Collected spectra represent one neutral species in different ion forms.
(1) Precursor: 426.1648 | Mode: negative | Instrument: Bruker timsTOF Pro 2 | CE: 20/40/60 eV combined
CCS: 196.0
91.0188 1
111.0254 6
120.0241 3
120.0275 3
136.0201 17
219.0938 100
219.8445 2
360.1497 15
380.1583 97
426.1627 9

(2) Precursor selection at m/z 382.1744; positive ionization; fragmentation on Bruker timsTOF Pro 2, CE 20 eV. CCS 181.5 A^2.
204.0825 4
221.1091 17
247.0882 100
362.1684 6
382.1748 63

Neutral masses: 381.1666 from 426.1648 as [M+HCOO]-, 381.1671 from 382.1744 as [M+H]+.
formula	C19H22F3N3O2
fragments	from the [M+HCOO]- precursor, 380.1583 C19H21F3N3O2-; 360.1497 C19H20F2N3O2-; 219.0938 C12H12FN2O-; 136.0201 C7H3FNO-; 120.0275 C4H4F2NO-
smiles	O=C(NCC1CCCC1(F)F)N1CCC(c2noc3cc(F)ccc23)CC1
